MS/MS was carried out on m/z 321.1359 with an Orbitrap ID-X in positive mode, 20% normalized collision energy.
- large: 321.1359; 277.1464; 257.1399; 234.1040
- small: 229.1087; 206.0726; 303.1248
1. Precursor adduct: [M+H]+
2. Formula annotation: C15H17FN4O3
3. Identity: enoxacin
4. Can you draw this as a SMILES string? CCn1cc(C(=O)O)c(=O)c2cc(F)c(N3CCNCC3)nc21
